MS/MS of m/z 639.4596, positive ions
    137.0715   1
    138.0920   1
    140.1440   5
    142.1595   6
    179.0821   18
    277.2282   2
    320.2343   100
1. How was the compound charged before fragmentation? [2M+H]+
2. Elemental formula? C18H29N3O2
3. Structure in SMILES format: Cc1nc(=O)[nH]c(C)c1CCC(=O)N1CCC(C(C)(C)C)CC1
4. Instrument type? Bruker timsTOF Pro 2
5. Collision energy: 60 eV
6. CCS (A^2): 258.9
